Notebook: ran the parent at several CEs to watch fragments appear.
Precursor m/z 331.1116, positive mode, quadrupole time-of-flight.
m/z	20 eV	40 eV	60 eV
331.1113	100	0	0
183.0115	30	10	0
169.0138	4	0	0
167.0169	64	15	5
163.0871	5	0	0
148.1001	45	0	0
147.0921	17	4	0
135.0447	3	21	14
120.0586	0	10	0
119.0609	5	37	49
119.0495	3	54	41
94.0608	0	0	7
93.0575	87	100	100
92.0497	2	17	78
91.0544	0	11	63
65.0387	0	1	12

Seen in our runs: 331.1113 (C17H19N2O3S+) tops the low-energy scan, 93.0575 (C6H7N+) tops the high-energy scan.
{"adduct": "[M+H]+", "fragments": "183.0115 C8H7O3S+; 167.0169 C8H7O2S+; 148.1001 C9H12N2+; 147.0921 C9H11N2+; 119.0609 C7H7N2+; 119.0495 C8H7O+; 93.0575 C6H7N+; 92.0497 C6H6N+", "formula": "C17H18N2O3S", "smiles": "O=S(=O)(c1ccc2c(c1)CCO2)N(Cc1ccccn1)C1CC1"}
